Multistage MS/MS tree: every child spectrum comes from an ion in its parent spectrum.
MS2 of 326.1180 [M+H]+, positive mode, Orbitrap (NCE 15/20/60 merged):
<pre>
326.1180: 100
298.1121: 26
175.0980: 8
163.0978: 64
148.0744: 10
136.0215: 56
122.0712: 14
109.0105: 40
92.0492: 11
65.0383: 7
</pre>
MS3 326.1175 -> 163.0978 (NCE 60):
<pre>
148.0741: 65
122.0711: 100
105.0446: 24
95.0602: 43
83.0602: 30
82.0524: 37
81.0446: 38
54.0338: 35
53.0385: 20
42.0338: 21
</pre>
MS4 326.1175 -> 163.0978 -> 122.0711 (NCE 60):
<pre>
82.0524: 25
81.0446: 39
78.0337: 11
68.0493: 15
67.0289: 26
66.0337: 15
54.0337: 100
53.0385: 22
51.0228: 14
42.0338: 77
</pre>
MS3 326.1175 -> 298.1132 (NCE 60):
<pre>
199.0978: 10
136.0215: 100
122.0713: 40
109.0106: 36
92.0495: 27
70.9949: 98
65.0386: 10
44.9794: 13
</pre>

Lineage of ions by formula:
C15H16N7S+ -(C7H5N3S)-> C8H11N4+ -(C2H3N)-> C6H8N3+
C15H16N7S+ -(N2)-> C15H16N5S+
What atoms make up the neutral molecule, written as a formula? C15H15N7S. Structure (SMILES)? Cc1cc(NCc2cn(-c3cccs3)nn2)n2nc(C)cc2n1.
